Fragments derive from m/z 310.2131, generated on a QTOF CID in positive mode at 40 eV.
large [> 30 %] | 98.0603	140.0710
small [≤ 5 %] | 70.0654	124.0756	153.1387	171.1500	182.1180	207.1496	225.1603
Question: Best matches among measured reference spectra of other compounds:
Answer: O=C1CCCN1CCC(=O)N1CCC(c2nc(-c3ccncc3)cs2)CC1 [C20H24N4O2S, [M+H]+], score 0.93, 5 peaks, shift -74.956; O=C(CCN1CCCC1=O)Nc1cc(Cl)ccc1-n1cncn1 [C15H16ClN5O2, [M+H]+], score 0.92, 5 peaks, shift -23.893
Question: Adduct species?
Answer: [M+H]+
Question: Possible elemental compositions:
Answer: C13H28FN3O4 (-1.8 ppm), C16H27N3O3 (+1.9 ppm), C15H32ClNO3 (-4.0 ppm), C10H28N7O2P (+5.2 ppm); 15 CHNOPSFCl formulas within 10 ppm
Question: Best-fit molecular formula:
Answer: C16H27N3O3
Question: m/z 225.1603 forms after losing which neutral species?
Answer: C4H7NO
Question: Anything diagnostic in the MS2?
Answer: 70.0654 = pyrrolinium (proline/pyrrolidine immonium)
Question: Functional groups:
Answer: amide; lactam; alcohol; tertiary amine; piperazine
Question: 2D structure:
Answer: O=C1CCCN1CCC(=O)N1CCN(C2CCCC2O)CC1
Question: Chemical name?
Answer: 1-{3-[4-(2-hydroxycyclopentyl)piperazin-1-yl]-3-oxopropyl}pyrrolidin-2-one
